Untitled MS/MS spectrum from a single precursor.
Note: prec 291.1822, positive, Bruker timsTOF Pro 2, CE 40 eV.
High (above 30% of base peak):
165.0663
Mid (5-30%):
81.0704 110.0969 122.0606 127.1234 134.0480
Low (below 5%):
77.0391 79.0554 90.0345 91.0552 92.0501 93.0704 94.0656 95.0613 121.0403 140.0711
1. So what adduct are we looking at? [M+H]+
2. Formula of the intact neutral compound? C15H22N4O2
3. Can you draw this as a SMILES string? COCc1ccnc(NC(=O)N2CC(N)C3(CCC3)C2)c1
